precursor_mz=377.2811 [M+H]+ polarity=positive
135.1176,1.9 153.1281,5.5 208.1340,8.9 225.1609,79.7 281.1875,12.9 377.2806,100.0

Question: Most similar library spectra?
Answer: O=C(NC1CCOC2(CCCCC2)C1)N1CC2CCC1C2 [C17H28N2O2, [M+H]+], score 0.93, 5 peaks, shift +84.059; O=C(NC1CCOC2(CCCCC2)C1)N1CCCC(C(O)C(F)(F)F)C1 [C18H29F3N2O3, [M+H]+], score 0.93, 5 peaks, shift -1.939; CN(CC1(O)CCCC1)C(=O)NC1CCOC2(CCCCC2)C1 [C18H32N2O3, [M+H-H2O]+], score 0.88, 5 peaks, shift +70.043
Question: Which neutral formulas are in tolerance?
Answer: C19H37FN2O4 (+0.2 ppm), C22H36N2O3 (+3.3 ppm), C19H40N2O3S (-5.7 ppm), C20H35F3N2O (+9.8 ppm); 17 CHNOPSFCl formulas within 10 ppm
Question: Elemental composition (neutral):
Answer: C22H36N2O3
Question: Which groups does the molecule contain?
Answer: urea; pyrrolidine
Question: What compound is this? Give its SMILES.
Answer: O=C(NC1CCOC2(CCCCC2)C1)N1CC2(CCOCC2)C2CCCC21
Question: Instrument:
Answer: Bruker timsTOF Pro 2
Question: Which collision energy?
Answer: 20 eV
Question: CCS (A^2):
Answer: 195.3
